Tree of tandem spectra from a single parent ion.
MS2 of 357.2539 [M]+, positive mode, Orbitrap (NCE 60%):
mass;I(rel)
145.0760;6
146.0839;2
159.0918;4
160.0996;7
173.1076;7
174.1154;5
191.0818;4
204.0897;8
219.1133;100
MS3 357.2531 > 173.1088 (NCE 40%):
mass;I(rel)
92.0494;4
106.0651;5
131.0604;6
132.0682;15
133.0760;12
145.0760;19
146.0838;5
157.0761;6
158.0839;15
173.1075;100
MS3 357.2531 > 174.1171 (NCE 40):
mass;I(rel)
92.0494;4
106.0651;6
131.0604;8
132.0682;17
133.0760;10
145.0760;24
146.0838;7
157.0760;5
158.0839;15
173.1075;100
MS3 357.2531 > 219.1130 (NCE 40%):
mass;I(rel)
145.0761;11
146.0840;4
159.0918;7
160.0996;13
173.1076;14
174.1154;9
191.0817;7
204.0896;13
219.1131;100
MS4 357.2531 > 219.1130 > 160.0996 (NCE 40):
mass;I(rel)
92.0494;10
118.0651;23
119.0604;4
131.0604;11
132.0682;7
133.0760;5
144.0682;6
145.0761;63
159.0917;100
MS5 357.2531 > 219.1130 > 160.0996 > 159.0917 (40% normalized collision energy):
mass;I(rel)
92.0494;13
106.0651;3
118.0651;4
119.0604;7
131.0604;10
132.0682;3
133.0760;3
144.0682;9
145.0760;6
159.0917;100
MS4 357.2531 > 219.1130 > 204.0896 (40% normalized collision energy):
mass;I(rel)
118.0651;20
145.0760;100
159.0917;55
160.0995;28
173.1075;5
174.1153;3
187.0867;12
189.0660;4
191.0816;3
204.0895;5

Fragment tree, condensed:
C22H33N2O2+ -(C10H18)-> C12H15N2O2+ -(C2H3O2)-> C10H12N2+ -(H)-> C10H11N2+
C22H33N2O2+ -(C10H18)-> C12H15N2O2+ -(CH3)-> C11H12N2O2+
Empirical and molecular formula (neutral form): C22H33N2O2+
Best-matching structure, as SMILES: CCc1n(CC(=O)OC2CC(C)CCC2C(C)C)c2ccccc2[n+]1C
